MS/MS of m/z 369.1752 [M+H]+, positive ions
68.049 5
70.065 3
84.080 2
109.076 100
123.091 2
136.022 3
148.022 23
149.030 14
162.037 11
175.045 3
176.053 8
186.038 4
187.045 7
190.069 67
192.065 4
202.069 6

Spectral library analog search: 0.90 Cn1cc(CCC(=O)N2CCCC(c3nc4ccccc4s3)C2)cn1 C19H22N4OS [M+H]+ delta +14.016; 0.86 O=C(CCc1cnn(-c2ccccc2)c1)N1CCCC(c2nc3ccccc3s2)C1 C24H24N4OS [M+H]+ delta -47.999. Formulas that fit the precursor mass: C20H30ClO2P (+2.0 ppm), C20H24N4OS (+2.3 ppm), C22H22F2N2O (-5.7 ppm), C14H24ClF3N6 (-6.5 ppm), C13H21FN10S (+6.5 ppm); 70 CHNOPSFCl formulas within 10 ppm. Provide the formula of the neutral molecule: C20H24N4OS. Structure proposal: n1c(C)c(CCC(=O)N2CCCC(c3nc4ccccc4s3)C2)cn1C. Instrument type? Bruker timsTOF Pro 2. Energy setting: 60 eV. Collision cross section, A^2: 178.1.
